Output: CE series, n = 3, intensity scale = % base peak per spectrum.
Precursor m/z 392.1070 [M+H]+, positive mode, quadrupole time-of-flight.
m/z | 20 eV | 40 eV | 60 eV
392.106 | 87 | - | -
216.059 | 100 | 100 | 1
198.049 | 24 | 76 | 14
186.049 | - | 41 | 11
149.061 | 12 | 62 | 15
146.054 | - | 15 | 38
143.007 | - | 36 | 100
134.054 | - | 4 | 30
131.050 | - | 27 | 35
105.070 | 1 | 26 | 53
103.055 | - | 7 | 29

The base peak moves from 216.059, C10H12ClFNO+, at the lowest energy to 143.007, C7H5ClF+, at the highest.
Best-fit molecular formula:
C20H19ClFNO4
Tentative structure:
O=C(CCc1ccc(C(=O)O)cc1)NC1CCOC1c1ccc(Cl)c(F)c1
Putative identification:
4-(2-{[2-(4-chloro-3-fluorophenyl)oxolan-3-yl]carbamoyl}ethyl)benzoic acid
